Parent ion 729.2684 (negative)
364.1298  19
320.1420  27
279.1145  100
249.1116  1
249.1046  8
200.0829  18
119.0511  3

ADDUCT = [2M-H]-
NEUTRAL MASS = 365.1376
FORMULA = C20H19N3O4
FRAGMENTS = 364.1298 C20H18N3O4-, 320.1420 C19H18N3O2-, 200.0829 C11H10N3O-
SMILES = c1(OC)ccc(CNC(=O)c2ccc(-n3nccc3C)cc2)cc1C(=O)O
INSTRUMENT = Bruker timsTOF Pro 2
COLLISION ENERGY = 40 eV
CCS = 272.2
